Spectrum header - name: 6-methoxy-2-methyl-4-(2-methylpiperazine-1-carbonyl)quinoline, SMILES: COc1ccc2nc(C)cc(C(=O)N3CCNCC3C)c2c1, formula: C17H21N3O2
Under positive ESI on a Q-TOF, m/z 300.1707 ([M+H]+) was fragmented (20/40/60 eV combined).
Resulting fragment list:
> 99.0917 (2)
> 130.0656 (5)
> 131.0735 (30)
> 158.0607 (13)
> 159.0681 (19)
> 172.0761 (4)
> 173.0840 (16)
> 174.0918 (56)
> 188.1072 (3)
> 202.0852 (2)
> 215.1187 (3)
> 243.1133 (3)
> 300.1716 (100)
